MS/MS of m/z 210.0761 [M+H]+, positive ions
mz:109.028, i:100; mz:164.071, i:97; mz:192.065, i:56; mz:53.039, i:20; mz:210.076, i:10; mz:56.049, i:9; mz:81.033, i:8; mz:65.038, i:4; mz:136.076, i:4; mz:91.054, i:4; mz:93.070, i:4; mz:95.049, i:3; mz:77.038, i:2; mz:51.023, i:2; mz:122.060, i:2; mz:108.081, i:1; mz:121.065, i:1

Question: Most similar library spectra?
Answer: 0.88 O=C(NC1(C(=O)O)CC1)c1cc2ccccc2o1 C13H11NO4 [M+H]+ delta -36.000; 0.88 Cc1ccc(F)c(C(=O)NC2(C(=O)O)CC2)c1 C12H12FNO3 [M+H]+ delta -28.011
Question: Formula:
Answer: C10H11NO4
Question: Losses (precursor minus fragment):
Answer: H2O (water) to 192.065; CH2O2 (formic acid (or H2O + CO)) to 164.071
Question: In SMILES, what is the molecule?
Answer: C1(NC(=O)c2occc2C)(C(=O)O)CC1
Question: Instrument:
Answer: Orbitrap ID-X, MSn scans merged into one pseudo-MS2
Question: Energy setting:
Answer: merged NCE 15/20/40/60
